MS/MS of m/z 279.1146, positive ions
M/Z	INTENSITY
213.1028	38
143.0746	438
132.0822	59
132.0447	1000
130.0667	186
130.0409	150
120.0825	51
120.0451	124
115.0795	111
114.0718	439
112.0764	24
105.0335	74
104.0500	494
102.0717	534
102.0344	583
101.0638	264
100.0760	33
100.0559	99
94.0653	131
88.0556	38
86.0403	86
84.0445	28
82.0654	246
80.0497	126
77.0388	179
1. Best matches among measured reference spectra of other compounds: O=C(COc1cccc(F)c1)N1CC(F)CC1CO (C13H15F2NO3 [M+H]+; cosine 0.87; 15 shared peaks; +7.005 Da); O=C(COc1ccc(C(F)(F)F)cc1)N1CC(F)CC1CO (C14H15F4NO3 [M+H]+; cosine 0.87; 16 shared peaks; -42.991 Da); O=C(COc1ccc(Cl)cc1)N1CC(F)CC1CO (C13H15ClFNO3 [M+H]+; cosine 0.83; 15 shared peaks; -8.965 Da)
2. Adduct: [M+H]+
3. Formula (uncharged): C14H15FN2O3
4. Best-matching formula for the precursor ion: C14H16FN2O3+
5. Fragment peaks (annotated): 132.0447 C8H6NO+, 114.0718 C6H9FN+, 104.0500 C7H6N+, 102.0717 C5H9FN+, 102.0344 C7H4N+
6. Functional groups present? amide; alcohol; nitrile; benzene ring; pyrrolidine
7. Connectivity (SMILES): C(O)C1CC(F)CN1C(=O)COc1ccccc1C#N
8. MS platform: Bruker timsTOF Pro 2
9. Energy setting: 40 eV
10. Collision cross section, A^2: 157.1
